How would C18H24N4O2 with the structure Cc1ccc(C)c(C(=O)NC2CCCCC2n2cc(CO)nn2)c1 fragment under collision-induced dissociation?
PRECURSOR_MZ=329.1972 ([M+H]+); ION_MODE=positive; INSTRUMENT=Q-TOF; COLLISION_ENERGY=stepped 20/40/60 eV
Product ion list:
Short, below 5%:
134.097 [C9H12N+], 255.186, 283.180, 329.197 [C18H25N4O2+]
Medium, 5-30%:
77.039 [C6H5+], 79.054 [C6H7+], 81.070 [C6H9+], 91.054 [C7H7+], 103.055 [C8H7+], 107.086 [C8H11+], 150.092 [C9H12NO+]
Tall, above 30% of base peak:
105.070 [C8H9+], 133.065 [C9H9O+], 230.155 [C15H20NO+]
